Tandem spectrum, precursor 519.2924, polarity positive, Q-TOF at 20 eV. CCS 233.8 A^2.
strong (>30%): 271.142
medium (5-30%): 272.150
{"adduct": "[2M+Na]+", "formula": "C14H20N2O2", "fragments": "271.142 C14H20N2NaO2+", "rdbe": "6"}
